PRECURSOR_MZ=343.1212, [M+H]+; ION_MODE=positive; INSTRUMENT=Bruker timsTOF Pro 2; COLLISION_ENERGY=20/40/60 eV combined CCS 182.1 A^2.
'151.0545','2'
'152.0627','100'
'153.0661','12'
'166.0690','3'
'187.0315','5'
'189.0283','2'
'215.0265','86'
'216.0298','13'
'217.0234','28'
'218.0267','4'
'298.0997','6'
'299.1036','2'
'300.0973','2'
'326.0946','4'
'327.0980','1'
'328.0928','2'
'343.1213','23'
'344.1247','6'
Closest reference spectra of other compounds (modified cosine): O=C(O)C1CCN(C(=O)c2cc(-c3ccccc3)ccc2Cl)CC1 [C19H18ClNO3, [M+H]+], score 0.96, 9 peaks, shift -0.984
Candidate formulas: C19H19ClN2O2 (+1.2 ppm), C9H17ClF2N8O2 (+2.4 ppm), C17H24ClO3P (-3.6 ppm), C13H21ClF2N2O4 (-5.5 ppm), C14H21F3O4S (+7.8 ppm); 74 CHNOPSFCl formulas within 10 ppm
Which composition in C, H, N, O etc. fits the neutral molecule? C19H19ClN2O2
Formula, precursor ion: C19H20ClN2O2+
Fragment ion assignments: 298.0997 C18H17ClNO+; 215.0265 C13H8ClO+; 152.0627 C12H8+
What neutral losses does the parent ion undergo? CH3NO (formamide (or NH3 + CO)) to 298.0997
List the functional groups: amide, benzene ring, piperidine, aryl chloride
Compound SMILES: NC(=O)C1CCN(C(=O)c2cc(-c3ccccc3)ccc2Cl)CC1
Identity: 1-{4-chloro-[1,1'-biphenyl]-3-carbonyl}piperidine-4-carboxamide
